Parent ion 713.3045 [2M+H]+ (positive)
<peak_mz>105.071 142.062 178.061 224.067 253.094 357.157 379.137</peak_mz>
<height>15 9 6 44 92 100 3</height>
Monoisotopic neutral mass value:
356.1485
State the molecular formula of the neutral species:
C18H20N4O4
Major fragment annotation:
178.061 C8H8N3O2+, 142.062 C5H8N3O2+, 105.071 C8H9+
2D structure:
c1cccc(C(C)N2CC(C(=O)Nc3ccn(CC(=O)O)n3)CC2=O)c1
Which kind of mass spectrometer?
Bruker timsTOF Pro 2
Energy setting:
20/40/60 eV combined
Collision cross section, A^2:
249.4
